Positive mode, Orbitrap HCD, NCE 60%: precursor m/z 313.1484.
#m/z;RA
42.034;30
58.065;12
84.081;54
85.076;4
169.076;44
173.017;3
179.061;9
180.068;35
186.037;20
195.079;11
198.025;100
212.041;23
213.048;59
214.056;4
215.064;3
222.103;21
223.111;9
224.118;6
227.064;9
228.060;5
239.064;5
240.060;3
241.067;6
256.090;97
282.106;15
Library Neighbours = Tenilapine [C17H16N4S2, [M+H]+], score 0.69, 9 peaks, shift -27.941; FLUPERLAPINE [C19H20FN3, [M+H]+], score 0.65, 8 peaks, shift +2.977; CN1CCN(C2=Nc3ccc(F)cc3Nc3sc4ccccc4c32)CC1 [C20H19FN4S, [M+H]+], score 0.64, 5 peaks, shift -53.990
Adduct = [M+H]+
Neutral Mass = 312.1409
Formula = C17H20N4S
Smiles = Cc1cc2c(s1)Nc1ccccc1N=C2N1CCN(C)CC1
Name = olanzapine
